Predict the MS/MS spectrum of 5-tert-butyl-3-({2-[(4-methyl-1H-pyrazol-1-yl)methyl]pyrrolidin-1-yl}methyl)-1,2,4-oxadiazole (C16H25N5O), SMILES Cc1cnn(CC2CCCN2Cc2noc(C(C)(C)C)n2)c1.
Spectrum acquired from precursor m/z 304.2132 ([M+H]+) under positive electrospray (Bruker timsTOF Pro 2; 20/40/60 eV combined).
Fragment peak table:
>30% at m/z 96.0809 [C6H10N+]; 178.1346 [C10H16N3+]; 222.1608 [C12H20N3O+]; 304.2140 [C16H26N5O+].
5-30% at m/z 84.0808 [C5H10N+]; 138.1032 [C7H12N3+].
<5% at m/z 80.0494 [C5H6N+]; 81.0572 [C5H7N+]; 82.0651 [C5H8N+]; 94.0651 [C6H8N+]; 121.0761 [C7H9N2+]; 164.1187 [C9H14N3+].
CCS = 176.3
